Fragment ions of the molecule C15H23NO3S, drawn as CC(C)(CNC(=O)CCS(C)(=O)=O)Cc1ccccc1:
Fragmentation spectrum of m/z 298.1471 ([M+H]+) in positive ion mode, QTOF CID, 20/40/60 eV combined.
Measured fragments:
large: 91.0546 105.0703 164.1439 218.1548 298.1475
medium: 72.0449 73.0288 135.0116 152.0377
